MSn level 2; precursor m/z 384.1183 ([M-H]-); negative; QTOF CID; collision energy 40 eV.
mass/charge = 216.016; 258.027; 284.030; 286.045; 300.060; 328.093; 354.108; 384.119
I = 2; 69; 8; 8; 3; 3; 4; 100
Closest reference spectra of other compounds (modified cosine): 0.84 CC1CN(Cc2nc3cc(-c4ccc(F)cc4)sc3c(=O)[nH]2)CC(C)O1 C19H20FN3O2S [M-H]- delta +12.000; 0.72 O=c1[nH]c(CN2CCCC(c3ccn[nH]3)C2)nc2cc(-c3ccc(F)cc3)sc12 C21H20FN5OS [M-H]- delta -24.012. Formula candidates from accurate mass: C20H20FN3O2S (-1.2 ppm), C12H22ClF2N7OS (-1.9 ppm), C10H15F4N9O3 (+5.7 ppm); 119 CHNOPSFCl formulas within 10 ppm. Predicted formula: C20H20FN3O2S. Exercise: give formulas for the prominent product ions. 286.045 C14H9FN3OS-; 284.030 C14H7FN3OS-; 258.027 C13H7FN2OS-. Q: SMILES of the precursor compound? O=c1[nH]c(CN2CCOC3CCCC32)nc2cc(-c3ccc(F)cc3)sc12.
